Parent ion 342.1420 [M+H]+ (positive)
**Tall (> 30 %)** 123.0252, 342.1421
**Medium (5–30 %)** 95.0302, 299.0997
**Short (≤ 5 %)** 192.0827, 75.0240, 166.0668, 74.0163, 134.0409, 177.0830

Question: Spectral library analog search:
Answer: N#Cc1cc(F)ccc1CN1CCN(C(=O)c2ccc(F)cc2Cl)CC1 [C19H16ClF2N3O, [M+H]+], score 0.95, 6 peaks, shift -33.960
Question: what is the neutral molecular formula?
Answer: C19H17F2N3O
Question: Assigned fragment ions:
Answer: 299.0997 C17H13F2N2O+; 192.0827 C11H11FNO+; 123.0252 C7H4FO+
Question: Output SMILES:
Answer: N#Cc1ccc(F)cc1CN1CCN(C(=O)c2ccccc2F)CC1
Question: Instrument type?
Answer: Bruker timsTOF Pro 2
Question: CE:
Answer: 20/40/60 eV combined
Question: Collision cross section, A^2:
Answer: 180.4
